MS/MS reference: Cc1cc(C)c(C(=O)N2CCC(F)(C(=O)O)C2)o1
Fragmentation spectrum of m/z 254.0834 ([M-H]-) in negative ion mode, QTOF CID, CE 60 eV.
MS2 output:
m/z:
79.019; 93.034; 95.051
RA:
5; 100; 67
annotation:
C5H3O-; C6H5O-; C6H7O-
